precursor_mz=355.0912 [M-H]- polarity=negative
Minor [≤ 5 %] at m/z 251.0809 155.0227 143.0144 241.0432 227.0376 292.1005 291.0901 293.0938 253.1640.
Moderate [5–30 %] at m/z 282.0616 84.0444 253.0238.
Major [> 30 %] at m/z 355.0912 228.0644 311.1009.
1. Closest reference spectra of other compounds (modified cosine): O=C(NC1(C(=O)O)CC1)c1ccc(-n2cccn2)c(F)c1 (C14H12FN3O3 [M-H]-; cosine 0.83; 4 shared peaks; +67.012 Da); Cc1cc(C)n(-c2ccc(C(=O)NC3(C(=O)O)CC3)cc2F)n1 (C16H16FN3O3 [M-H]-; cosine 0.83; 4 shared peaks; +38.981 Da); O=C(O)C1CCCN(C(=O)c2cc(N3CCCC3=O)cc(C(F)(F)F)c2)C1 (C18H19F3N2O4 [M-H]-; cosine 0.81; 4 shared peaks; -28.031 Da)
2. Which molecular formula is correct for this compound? C16H15F3N2O4
3. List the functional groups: carboxylic acid, amide, lactam, benzene ring, trifluoromethyl
4. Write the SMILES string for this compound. O=C(NC1(C(=O)O)CC1)c1cc(N2CCCC2=O)cc(C(F)(F)F)c1
5. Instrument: Bruker timsTOF Pro 2
6. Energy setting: 20/40/60 eV combined
7. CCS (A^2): 188.6
